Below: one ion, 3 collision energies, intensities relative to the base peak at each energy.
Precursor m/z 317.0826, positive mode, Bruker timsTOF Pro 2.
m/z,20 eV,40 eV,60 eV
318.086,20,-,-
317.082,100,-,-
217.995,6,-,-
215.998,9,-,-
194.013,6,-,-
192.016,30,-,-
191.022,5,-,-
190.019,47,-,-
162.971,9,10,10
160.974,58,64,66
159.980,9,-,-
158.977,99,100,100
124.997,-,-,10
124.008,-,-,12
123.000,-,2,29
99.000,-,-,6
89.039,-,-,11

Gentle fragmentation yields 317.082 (C14H19Cl2N2O2+) as the main ion, while stronger fragmentation makes 158.977 (C7H5Cl2+) the main ion.
1. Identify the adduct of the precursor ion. [M+H]+
2. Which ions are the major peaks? 190.019 C8H10Cl2N+, 158.977 C7H5Cl2+, 124.008 C7H5Cl+, 123.000 C7H4Cl+, 89.039 C7H5+
3. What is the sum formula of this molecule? C14H18Cl2N2O2
4. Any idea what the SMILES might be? CN(Cc1cc(Cl)cc(Cl)c1)C(=O)NCC1CCOC1
